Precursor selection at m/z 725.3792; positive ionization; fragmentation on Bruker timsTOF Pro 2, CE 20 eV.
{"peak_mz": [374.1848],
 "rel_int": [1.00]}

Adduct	[2M+Na]+
Formula	C21H25N3O2
